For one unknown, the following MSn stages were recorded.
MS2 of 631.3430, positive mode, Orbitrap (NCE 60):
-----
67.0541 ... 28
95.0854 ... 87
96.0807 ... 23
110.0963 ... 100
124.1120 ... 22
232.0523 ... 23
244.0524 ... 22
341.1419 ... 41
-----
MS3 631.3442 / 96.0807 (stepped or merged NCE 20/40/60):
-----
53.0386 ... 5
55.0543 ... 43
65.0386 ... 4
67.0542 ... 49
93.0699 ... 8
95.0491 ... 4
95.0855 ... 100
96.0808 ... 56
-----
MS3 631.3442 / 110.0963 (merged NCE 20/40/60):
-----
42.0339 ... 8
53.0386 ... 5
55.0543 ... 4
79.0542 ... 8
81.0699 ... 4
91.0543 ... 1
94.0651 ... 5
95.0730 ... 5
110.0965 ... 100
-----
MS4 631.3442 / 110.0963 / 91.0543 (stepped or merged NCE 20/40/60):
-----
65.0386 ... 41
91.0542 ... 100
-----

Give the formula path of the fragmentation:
C32H48FN6O4S+, minus C26H38FN5O4S gives C6H10N+
C32H48FN6O4S+, minus C25H36FN5O4S gives C7H12N+, minus H5N gives C7H7+
1. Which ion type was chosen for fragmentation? [M+H]+
2. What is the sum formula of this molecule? C32H47FN6O4S
3. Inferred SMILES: CC(C)N(C(=O)c1cc(F)ccc1Oc1cncnc1N1CC2(CCN(CC3CCC(NS(C)(=O)=O)CC3)CC2)C1)C(C)C
